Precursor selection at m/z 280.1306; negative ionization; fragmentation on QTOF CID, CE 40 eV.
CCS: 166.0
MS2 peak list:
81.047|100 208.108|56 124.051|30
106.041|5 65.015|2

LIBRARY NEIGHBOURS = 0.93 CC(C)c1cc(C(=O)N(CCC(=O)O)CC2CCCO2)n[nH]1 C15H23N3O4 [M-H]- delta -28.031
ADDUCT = [M-H]-
NEUTRAL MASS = 281.1376
CANDIDATE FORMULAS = C13H19N3O4 (+1.1 ppm), C14H15N7 (-3.6 ppm), C11H24NO5P (-4.7 ppm), C11H18F3N3O2 (+9.8 ppm); 16 CHNOPSFCl formulas within 10 ppm
FORMULA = C13H19N3O4
SMILES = Cc1nc(C(=O)N(CCC(=O)O)CC2CCCO2)c[nH]1
